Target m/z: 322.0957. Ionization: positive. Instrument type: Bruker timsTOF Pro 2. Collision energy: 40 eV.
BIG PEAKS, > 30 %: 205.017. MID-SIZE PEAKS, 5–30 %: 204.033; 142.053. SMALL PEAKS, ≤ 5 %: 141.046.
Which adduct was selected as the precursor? [M+H]+
Neutral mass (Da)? 321.0880
Formulas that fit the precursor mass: C15H16ClN3O3 (+1.3 ppm), C9H17ClN7O2P (+4.5 ppm), C9H18ClF2N3O5 (-5.9 ppm); 66 CHNOPSFCl formulas within 10 ppm
Which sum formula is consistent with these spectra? C15H16ClN3O3
Note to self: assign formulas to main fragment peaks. 205.017 C10H6ClN2O+; 204.033 C10H7ClN3+; 142.053 C9H6N2+
Resolved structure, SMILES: O=C(NC1(CO)CCOC1)c1ccn(-c2ccc(Cl)cc2)n1
